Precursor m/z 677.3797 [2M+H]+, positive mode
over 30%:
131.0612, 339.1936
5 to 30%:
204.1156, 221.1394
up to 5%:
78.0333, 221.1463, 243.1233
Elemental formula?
C18H22N6O
Which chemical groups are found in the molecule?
lactam; secondary amine; pyridine; pyrazole
Inferred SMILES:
C1(NCc2cnn3ccccc23)CCC(=O)NC1c1ccnn1CC
MS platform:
Bruker timsTOF Pro 2
CE:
40 eV
CCS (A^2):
248.6
